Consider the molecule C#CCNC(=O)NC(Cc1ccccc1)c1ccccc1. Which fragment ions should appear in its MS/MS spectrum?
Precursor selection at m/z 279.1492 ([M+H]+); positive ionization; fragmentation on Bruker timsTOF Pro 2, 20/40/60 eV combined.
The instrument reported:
77.039 (198), 99.055 (148), 103.055 (488), 115.055 (24), 120.081 (22), 141.070 (46), 153.070 (48), 165.071 (420), 166.078 (413), 178.078 (82), 179.086 (105), 181.102 (999), 279.149 (37)
CCS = 163.8
